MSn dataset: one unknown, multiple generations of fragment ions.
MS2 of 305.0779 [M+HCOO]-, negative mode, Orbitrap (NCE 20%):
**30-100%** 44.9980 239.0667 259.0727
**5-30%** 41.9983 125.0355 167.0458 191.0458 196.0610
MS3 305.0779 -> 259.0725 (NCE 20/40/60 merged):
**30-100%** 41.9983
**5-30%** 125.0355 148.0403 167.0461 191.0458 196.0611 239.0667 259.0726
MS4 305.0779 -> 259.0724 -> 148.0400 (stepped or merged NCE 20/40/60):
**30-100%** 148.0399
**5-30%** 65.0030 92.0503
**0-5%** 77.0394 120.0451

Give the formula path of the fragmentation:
C11H14FN2O7- -(CH2O2)-> C10H12FN2O5-
{"formula": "C10H13FN2O5", "class": "Pyrimidine 2-deoxyribonucleosides", "smiles": "OC1C(CO)OC(n2cc(C)c(=O)[nH]c2=O)C1F", "name": "Clevudine"}
